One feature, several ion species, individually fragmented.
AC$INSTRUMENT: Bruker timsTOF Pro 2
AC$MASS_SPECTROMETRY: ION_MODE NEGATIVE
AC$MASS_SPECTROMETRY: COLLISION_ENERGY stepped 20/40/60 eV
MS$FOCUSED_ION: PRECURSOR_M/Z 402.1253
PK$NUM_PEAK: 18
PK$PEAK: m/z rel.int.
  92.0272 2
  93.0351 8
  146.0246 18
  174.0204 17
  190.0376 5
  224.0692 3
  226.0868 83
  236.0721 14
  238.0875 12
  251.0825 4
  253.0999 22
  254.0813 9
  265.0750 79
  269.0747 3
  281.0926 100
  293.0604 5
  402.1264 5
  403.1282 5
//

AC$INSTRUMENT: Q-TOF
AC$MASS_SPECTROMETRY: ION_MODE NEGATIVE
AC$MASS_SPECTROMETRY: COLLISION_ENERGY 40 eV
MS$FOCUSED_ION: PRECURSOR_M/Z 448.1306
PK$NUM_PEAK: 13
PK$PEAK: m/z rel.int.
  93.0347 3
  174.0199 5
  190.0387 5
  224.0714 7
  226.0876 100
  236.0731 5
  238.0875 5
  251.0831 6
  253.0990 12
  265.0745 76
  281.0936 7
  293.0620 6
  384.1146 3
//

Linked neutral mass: 403.1326 from 402.1253 as [M-H]-; 403.1324 from 448.1306 as [M+HCOO]-
{"formula": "C23H18FN3O3", "fragments": "from the [M-H]- precursor, 281.0926 C16H13N2O3-, 238.0875 C15H12NO2-, 236.0721 C15H10NO2-, 226.0868 C14H12NO2-, 146.0246 C8H4NO2-", "smiles": "c1(OCc2nc(-c3ccc(F)cc3)no2)cccc(C(=O)NCc2ccccc2)c1"}
